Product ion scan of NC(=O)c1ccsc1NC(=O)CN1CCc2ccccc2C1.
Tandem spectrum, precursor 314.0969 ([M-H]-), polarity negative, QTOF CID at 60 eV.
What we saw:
strong (>30%): 107.026
medium (5-30%): 123.988 [C5H2NOS-] 98.006 [C4H4NS-] 98.011
CCS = 177.2
